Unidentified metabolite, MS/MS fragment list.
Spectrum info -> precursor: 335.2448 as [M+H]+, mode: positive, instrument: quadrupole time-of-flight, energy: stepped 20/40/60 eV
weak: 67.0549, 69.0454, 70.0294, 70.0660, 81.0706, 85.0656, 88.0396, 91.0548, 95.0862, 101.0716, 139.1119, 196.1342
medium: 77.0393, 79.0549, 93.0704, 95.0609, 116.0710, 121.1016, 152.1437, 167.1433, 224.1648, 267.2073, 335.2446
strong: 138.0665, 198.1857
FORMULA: C18H30N4O2
SMILES: CCOC1CC(N(C)C(=O)NCCn2cccn2)C12CCCCC2
